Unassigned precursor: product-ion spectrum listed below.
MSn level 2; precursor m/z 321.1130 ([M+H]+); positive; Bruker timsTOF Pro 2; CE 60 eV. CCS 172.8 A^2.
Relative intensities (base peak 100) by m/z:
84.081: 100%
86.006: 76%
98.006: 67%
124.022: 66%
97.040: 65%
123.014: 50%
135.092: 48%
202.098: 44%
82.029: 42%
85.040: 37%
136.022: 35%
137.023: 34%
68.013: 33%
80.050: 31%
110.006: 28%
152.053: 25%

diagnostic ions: 84.081 = tetrahydropyridinium (piperidine type)
formula: C13H16N6O2S
smiles: NC(=O)Cn1cc(C(=O)N2CCCCC2c2nccs2)nn1
